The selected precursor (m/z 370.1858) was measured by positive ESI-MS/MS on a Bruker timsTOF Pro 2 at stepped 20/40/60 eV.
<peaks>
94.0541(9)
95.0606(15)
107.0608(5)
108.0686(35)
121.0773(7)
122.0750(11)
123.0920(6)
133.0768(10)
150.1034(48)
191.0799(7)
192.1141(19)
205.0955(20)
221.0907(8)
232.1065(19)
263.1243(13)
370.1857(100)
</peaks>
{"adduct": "[M+H]+", "formula": "C17H22F3N5O", "fragments": "232.1065 C10H13F3N3+, 221.0907 C9H12F3N2O+, 205.0955 C9H12F3N2+, 192.1141 C10H14N3O+, 95.0606 C5H7N2+", "rdbe": "8", "smiles": "Cc1ccnc(CN2CCOCC2c2c(C)nn(CC(F)(F)F)c2C)n1", "name": "3-[3,5-dimethyl-1-(2,2,2-trifluoroethyl)-1H-pyrazol-4-yl]-4-[(4-methylpyrimidin-2-yl)methyl]morpholine"}
